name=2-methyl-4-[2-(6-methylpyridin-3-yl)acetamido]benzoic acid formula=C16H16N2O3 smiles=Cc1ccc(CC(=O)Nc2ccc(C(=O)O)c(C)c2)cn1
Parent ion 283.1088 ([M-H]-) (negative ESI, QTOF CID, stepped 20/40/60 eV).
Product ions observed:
Major (30-100%) | 106.067 [C7H8N-]	132.046 [C8H6NO-]	239.119 [C15H15N2O-]	283.109 [C16H15N2O3-]
Moderate (5-30%) | 146.061 [C9H8NO-]	176.035 [C9H6NO3-]
